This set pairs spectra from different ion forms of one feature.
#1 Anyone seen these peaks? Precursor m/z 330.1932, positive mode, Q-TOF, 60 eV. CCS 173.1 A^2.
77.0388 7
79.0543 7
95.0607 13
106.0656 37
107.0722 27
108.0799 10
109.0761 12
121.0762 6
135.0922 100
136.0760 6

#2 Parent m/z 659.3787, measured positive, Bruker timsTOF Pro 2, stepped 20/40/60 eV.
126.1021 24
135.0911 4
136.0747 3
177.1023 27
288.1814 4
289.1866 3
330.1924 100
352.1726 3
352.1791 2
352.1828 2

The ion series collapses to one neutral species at 329.1859 from 330.1932 as [M+H]+, 329.1857 from 659.3787 as [2M+H]+.
{"formula": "C17H23N5O2", "fragments": "from the [2M+H]+ precursor, 330.1924 C17H24N5O2+; 288.1814 C15H22N5O+; 177.1023 C10H13N2O+; 135.0911 C8H11N2+; 126.1021 C6H12N3+", "smiles": "CC(=O)Nc1ccc(C)c(NCC(=O)Nc2c(C)nn(C)c2C)c1"}
